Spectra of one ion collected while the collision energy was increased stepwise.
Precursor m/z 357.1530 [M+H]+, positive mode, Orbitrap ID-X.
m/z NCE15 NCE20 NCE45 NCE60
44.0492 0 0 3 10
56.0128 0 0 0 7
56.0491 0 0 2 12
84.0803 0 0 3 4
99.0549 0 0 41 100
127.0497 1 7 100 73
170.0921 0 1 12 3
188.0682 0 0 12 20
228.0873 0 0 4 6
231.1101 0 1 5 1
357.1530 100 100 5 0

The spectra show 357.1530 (C16H20F3N4O2+) as the strongest signal at low energy, with 99.0549 (C4H7N2O+) taking its place at high energy.
fragments: 188.0682 C9H9F3N+, 170.0921 C7H12N3O2+, 127.0497 C5H7N2O2+, 99.0549 C4H7N2O+, 56.0491 C3H6N+
formula: C16H19F3N4O2
smiles: O=C1CNC(=O)N1CCN1CCN(c2cccc(C(F)(F)F)c2)CC1
